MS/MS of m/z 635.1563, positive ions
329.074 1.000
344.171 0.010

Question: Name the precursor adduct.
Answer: [2M+Na]+
Question: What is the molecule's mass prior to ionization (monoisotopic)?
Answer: 306.0838
Question: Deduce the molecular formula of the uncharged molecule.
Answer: C15H15FN2O2S
Question: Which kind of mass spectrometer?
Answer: Bruker timsTOF Pro 2
Question: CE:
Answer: stepped 20/40/60 eV
Question: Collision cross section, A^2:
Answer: 249.7
